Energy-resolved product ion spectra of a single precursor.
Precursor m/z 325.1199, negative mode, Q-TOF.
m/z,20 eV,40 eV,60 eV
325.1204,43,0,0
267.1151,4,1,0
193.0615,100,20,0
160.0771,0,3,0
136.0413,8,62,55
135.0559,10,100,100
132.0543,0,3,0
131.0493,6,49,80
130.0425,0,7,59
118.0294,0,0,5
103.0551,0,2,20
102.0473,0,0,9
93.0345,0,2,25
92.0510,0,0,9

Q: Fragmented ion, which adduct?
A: [M-H]-
Q: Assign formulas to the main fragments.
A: 193.0615 C9H9N2O3-, 136.0413 C7H6NO2-, 131.0493 C9H7O-, 130.0425 C9H6O-, 103.0551 C8H7-, 93.0345 C6H5O-
Q: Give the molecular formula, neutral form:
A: C18H18N2O4
Q: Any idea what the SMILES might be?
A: NC(=O)c1cccc(OCC(=O)NC2CCc3c(O)cccc32)c1
